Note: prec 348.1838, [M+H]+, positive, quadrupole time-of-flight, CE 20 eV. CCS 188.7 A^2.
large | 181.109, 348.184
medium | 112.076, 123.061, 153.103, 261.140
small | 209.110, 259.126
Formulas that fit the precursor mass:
C19H26ClN3O (+0.2 ppm), C17H22FN5O2 (+2.2 ppm), C12H28F2N3O4P (-5.8 ppm), C14H26FN5O2S (-7.5 ppm), C19H25NO5 (+9.4 ppm); 40 CHNOPSFCl formulas within 10 ppm
What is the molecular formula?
C17H22FN5O2
What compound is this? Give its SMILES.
Cc1ccc(CNC(=O)CN2CCC(O)(Cn3ccnn3)C2)cc1F
